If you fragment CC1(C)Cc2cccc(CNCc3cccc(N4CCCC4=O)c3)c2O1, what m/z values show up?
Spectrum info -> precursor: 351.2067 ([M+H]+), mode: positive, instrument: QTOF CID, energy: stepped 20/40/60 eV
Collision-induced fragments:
* 91.055|0.138
* 105.070|0.039
* 119.050|0.260
* 161.097|1.000
* 351.207|0.069
Collision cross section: 188.8
